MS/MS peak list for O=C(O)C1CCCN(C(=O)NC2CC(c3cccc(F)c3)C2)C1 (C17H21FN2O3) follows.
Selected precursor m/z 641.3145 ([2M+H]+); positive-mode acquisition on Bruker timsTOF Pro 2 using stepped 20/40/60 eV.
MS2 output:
321.161 / 100 C17H22FN2O3+
